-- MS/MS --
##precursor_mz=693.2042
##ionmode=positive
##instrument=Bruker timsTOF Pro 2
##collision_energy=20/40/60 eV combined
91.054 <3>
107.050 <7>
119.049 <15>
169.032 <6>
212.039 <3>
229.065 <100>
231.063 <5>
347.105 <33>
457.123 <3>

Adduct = [2M+H]+
Formula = C17H18N2O4S
Fragments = 212.039 C9H10NO3S+; 169.032 C8H9O2S+; 119.049 C8H7O+; 107.050 C7H7O+
Groups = sulfone, urea, benzene ring
Smiles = CS(=O)(=O)c1ccc(CNC(=O)NC2COc3ccccc32)cc1
Name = 3-(2,3-dihydro-1-benzofuran-3-yl)-1-[(4-methanesulfonylphenyl)methyl]urea
